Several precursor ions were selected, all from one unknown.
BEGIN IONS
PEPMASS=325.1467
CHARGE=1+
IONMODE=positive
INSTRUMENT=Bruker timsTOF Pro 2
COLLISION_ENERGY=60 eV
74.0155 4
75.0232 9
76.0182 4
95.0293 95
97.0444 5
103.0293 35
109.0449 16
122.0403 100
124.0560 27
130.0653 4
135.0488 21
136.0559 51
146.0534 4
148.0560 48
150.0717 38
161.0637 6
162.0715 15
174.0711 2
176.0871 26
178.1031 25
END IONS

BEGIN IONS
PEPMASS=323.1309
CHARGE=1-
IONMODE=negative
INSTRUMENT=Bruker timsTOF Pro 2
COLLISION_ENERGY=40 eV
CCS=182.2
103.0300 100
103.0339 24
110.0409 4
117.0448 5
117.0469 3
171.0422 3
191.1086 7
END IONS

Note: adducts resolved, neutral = 324.1394 from 325.1467 as [M+H]+, 324.1382 from 323.1309 as [M-H]-.
So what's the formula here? C18H17FN4O
Major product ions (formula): from the [M-H]- precursor, 171.0422 C9H5N3O-; 117.0448 C7H5N2-; 110.0409 C6H5FN-; 103.0300 C6H3N2-
Connectivity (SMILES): N#Cc1ccc(C(=O)NC2CCCN(c3cccc(F)c3)C2)nc1
